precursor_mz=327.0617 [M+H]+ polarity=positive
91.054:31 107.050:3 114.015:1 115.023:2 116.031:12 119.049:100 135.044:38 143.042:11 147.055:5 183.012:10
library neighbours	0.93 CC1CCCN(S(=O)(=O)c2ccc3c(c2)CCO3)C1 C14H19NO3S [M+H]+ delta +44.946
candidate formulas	C14H12F2N2O3S (+2.3 ppm), C13H14ClF3O4 (+3.5 ppm), C14H12F6S (-6.0 ppm), C22H11FS (-6.5 ppm); 101 CHNOPSFCl formulas within 10 ppm
formula	C14H12F2N2O3S
smiles	CN(c1ncc(F)cc1F)S(=O)(=O)c1ccc2c(c1)CCO2
instrument	Bruker timsTOF Pro 2
collision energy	40 eV
